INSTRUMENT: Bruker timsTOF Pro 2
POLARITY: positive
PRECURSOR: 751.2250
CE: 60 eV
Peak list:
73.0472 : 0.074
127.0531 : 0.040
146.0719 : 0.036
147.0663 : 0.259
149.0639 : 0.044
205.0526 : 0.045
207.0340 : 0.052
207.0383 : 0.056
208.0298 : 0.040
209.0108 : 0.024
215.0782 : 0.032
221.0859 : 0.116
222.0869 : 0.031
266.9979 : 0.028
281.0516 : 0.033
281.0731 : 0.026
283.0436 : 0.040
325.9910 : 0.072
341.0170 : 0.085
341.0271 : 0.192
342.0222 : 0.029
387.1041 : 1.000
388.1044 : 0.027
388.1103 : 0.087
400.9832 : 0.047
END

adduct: [2M+Na]+
formula: C19H16N4O4
fragments: 146.0719 C8H8N3+; 127.0531 C10H7+
smiles: CC(c1cc2ccccc2o1)N(C)C(=O)c1n[nH]c2ccc([N+](=O)[O-])cc12
